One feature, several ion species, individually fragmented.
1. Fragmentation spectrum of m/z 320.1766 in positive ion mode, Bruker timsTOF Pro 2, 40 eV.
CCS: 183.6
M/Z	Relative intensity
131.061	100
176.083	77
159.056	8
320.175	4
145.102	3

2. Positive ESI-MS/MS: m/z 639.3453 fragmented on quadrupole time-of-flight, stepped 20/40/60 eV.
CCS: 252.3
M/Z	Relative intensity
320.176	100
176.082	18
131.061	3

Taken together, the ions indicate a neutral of 319.1693 from 320.1766 as [M+H]+, 319.1690 from 639.3453 as [2M+H]+.
Formula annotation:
C20H21N3O
Fragment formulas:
from the [M+H]+ precursor, 176.083 C9H10N3O+; 159.056 C9H7N2O+; 131.061 C8H7N2+
Elucidated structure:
CC1(NC(=O)Cc2c[nH]c3ncccc23)CCCc2ccccc21
